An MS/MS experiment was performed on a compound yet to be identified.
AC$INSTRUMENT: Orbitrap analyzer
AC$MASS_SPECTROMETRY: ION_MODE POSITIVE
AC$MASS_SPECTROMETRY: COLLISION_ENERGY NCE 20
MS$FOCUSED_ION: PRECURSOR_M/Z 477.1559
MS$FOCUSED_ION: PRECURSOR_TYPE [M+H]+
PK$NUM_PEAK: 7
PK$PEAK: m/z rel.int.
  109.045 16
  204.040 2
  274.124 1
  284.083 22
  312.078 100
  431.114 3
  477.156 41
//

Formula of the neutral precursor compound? C25H21FN4O5. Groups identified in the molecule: ester, amide, benzene ring, pyridine, pyrimidine, aryl fluoride. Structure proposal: CCOC(=O)c1ccccc1NC(=O)Cn1c(=O)n(Cc2ccc(F)cc2)c(=O)c2ncccc21.
